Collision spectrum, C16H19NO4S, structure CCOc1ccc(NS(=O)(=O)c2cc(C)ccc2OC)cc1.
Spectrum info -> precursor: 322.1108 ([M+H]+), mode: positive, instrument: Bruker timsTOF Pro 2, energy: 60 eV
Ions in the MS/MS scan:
[68.0125]=4;[68.0492]=3;[79.0414]=12 = C5H5N+;[80.0498]=25 = C5H6N+;[81.0338]=33;[96.0440]=43;[107.0334]=2;[107.0370]=10 = C6H5NO+;[108.0443]=100 = C6H6NO+;[109.0523]=70 = C6H7NO+;[121.0671]=2;[124.0388]=9;[137.0853]=3
CCS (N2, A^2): 174.6
